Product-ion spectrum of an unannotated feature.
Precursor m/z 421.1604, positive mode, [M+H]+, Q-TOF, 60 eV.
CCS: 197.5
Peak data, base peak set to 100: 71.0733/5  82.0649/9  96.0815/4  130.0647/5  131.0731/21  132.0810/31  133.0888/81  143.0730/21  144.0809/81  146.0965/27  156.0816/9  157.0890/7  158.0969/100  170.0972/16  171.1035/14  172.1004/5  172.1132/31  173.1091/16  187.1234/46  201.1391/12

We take [M+H]+, so the intact neutral weighs 421.1604 - 1.0073 = 420.1531 Da.
A 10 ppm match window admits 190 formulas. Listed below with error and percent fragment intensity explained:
C22H21FN6S -0.3 ppm, 100%
C20H24N2O8 -0.3 ppm, 100%
C21H25FN2O4S +2.9 ppm, 100%
Equal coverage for C21H25FN2O4S and C20H24N2O8 in the MS/MS; the formula we report is C21H25FN2O4S (+2.9 ppm, RDBE 10).
How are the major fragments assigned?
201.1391 C13H17N2+, loss of C8H9FO4S
187.1234 C12H15N2+, loss of C9H11FO4S
158.0969 C11H12N+, loss of C10H14FNO4S
146.0965 C10H12N+, loss of C11H14FNO4S
144.0809 C10H10N+, loss of C11H16FNO4S
143.0730 C10H9N+, loss of C11H17FNO4S
133.0888 C9H11N+, loss of C12H15FNO4S
132.0810 C9H10N+, loss of C12H16FNO4S
131.0731 C9H9N+, loss of C12H17FNO4S
Formula C21H25FN2O4S - structure COc1cc(F)c(S(=O)(=O)N2c3ccc(C)cc3C3CN(C)CCC32)cc1OC.
